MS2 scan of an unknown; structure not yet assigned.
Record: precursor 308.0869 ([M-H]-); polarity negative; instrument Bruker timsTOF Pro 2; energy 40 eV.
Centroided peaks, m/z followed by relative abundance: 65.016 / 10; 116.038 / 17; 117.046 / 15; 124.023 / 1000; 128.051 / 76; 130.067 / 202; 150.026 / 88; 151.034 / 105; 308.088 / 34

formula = C17H15N3OS
groups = amide, nitrile, benzene ring, indole, thiophene
smiles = Cc1sc(NC(=O)Cc2c[nH]c3ccccc23)c(C#N)c1C
name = N-(3-cyano-4,5-dimethylthiophen-2-yl)-2-(1H-indol-3-yl)acetamide
